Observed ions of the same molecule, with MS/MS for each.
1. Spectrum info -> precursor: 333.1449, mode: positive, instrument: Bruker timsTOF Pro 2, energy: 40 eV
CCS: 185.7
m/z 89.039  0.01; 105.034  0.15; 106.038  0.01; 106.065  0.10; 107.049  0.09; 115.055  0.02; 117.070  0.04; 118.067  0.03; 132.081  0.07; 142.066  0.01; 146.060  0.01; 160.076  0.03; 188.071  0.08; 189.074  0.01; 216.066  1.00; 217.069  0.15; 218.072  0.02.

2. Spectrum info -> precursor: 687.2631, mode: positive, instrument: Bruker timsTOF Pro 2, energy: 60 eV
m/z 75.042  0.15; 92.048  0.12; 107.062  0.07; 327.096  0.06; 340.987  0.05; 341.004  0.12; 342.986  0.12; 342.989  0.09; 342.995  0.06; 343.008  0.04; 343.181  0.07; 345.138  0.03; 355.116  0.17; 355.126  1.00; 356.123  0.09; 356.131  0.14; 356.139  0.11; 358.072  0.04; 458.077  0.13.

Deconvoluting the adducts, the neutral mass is 332.1376 from 333.1449 as [M+H]+, 332.1369 from 687.2631 as [2M+Na]+.
{"formula": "C17H20N2O5", "fragments": "from the [M+H]+ precursor, 216.066 C12H10NO3+, 188.071 C11H10NO2+, 107.049 C7H7O+, 106.065 C7H8N+, 105.034 C7H5O+", "smiles": "CCOC(=O)C(C)NC(=O)c1ccc(CN2C(=O)CCC2=O)cc1"}
